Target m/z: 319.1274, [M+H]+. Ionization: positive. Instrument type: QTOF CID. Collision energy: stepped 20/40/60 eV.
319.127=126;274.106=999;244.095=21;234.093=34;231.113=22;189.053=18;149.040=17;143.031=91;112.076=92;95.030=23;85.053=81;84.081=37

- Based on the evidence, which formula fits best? C14H17F3N2O3
- Connectivity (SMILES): C(COc1ccccc1C(F)(F)F)N1CCOCC1C(N)=O
